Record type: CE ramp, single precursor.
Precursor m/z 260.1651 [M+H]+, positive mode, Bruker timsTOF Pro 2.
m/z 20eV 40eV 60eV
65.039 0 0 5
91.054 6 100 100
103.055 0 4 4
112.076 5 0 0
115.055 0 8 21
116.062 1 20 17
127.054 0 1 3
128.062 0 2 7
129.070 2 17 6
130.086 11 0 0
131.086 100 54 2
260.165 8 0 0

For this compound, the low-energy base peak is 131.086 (C10H11+) and the high-energy base peak is 91.054 (C7H7+).
Fragments: 131.086 C10H11+, 130.086 C6H12NO2+, 129.070 C10H9+, 116.062 C9H8+, 115.055 C9H7+, 91.054 C7H7+
Formula: C16H21NO2
Smiles: CN(CC1CC1c1ccccc1)C1CC(C(=O)O)C1
